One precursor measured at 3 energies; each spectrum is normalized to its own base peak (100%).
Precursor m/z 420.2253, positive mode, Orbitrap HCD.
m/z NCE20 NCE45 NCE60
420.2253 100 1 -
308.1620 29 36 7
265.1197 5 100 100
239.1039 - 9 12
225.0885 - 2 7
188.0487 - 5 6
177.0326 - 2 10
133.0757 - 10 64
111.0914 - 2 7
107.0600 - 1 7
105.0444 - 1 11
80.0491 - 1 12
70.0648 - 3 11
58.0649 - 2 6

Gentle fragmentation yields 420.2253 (C21H26N9O+) as the main ion, while stronger fragmentation makes 265.1197 (C14H13N6+) the main ion.
Q: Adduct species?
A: [M+H]+
Q: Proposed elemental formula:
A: C21H25N9O
Q: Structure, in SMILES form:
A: c1(C(C)C)noc(CN2CCCN(c3ccc4nnc(-c5cccnc5)n4n3)CC2)n1
